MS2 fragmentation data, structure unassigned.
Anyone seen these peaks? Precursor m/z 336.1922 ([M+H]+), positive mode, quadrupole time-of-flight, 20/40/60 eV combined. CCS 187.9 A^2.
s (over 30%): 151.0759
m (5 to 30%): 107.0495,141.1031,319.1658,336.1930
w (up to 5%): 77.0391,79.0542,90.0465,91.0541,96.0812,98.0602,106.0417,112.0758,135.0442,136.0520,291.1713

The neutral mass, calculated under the [M+H]+ assumption, is 336.1922 - 1.0073 = 335.1849 Da.
27 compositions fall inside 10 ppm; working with C17H25N3O4 (+1.2 ppm; RDBE 7).
Annotated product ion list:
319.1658 C17H23N2O4+, loss of ammonia (H3N)
151.0759 C9H11O2+, loss of C8H15N3O2
141.1031 C7H13N2O+, loss of C10H13NO3
135.0442 C8H7O2+, loss of C9H19N3O2
107.0495 C7H7O+, loss of C10H19N3O3; hydroxybenzyl
The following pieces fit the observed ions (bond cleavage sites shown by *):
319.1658 *C(=O)C1CCN(CC(=O)NCc2ccc(OC)c(OC)c2)CC1
151.0759 *Cc1ccc(OC)c(OC)c1
141.1031 *CN1CCC(C(N)=O)CC1
135.0442 *c1ccc(OC)c(OC)c1
The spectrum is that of 1-({[(3,4-dimethoxyphenyl)methyl]carbamoyl}methyl)piperidine-4-carboxamide, C17H25N3O4, SMILES COc1ccc(CNC(=O)CN2CCC(C(N)=O)CC2)cc1OC.
